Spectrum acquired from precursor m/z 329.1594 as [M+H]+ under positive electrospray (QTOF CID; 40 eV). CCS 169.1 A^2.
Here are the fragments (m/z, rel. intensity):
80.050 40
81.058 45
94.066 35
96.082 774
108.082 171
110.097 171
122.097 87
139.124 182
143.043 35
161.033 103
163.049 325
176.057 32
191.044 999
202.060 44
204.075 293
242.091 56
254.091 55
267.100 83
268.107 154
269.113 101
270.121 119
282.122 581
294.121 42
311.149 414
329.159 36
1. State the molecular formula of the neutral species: C15H19F3N4O
2. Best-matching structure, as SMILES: Cc1cc(C(F)(F)F)nc(C(=O)N2CC3(C)CNCC3(C)C2)n1
